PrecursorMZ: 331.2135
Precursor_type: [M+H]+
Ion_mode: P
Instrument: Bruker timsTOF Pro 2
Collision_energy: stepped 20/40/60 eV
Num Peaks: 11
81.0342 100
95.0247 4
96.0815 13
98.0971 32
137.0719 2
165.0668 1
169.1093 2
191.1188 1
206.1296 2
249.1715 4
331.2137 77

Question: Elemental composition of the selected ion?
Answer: C18H27N4O2+
Question: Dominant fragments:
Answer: 249.1715 C13H21N4O+, 98.0971 C6H12N+, 96.0815 C6H10N+, 95.0247 C4H3N2O+, 81.0342 C5H5O+
Question: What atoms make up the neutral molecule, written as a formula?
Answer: C18H26N4O2
Question: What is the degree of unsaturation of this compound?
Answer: 8
Question: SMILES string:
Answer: N(Cc1ccco1)(C(=O)c1ccnn1CCC)C1CCN(C)CC1
